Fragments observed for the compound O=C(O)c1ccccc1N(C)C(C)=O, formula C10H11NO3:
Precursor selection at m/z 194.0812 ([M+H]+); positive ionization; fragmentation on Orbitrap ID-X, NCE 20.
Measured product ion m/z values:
134.060:100[C8H8NO+] 152.070:20[C8H10NO2+] 176.070:9[C10H10NO2+]
